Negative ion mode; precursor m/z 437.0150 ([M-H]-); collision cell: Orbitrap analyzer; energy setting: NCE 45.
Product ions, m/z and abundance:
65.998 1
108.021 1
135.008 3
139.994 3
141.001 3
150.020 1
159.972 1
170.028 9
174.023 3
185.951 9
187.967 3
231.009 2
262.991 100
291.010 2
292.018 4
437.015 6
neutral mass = 438.0208
precursor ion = C19H15Cl2N2O4S-
formula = C19H16Cl2N2O4S
rdbe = 12
groups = amide, sulfonamide, benzene ring, furan, aryl chloride
smiles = c1(S(=O)(=O)N(C)Cc2ccco2)ccc(C(=O)Nc2cc(Cl)ccc2Cl)cc1
